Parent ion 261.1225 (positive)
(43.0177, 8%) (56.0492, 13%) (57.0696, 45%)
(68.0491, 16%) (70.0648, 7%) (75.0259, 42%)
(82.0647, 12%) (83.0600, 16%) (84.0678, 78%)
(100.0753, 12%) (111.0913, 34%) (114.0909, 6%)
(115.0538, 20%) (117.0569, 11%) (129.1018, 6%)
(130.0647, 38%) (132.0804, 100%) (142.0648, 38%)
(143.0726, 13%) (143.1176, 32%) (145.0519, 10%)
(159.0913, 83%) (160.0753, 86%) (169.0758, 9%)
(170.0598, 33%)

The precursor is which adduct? [M+H]+. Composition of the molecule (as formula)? C14H16N2O3. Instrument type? Orbitrap ID-X. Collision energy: NCE 60%.
